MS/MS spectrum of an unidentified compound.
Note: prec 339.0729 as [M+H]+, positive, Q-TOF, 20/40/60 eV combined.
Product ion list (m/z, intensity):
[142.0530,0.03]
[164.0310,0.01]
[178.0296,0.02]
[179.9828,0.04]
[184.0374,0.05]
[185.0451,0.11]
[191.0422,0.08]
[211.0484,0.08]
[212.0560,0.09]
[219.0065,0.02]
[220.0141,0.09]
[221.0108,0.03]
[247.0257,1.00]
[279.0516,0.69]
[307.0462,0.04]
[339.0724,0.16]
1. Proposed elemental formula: C13H14ClF3N2O3
2. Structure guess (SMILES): COC(=O)C1CC(OC)CN1c1ncc(C(F)(F)F)cc1Cl
3. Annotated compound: methyl 1-[3-chloro-5-(trifluoromethyl)pyridin-2-yl]-4-methoxypyrrolidine-2-carboxylate
